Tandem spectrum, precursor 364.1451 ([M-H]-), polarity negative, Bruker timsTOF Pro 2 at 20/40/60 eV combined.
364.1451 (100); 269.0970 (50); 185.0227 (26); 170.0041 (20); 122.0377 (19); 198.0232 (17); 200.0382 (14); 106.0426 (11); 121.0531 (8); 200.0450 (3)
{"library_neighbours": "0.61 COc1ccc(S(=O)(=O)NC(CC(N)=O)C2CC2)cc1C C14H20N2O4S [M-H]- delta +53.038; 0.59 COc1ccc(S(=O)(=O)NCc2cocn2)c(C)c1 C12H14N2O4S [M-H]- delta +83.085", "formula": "C16H23N5O3S", "precursor_ion": "C16H22N5O3S-", "fragments": "269.0970 C12H17N2O3S-, 200.0382 C8H10NO3S-, 198.0232 C8H8NO3S-", "groups": "methoxy, tertiary amine, sulfonamide, benzene ring, piperazine", "smiles": "COc1ccc(S(=O)(=O)N2CCN(Cc3n[nH]c(C)n3)CC2)cc1C", "name": "1-(4-methoxy-3-methylbenzenesulfonyl)-4-[(5-methyl-1H-1,2,4-triazol-3-yl)methyl]piperazine"}
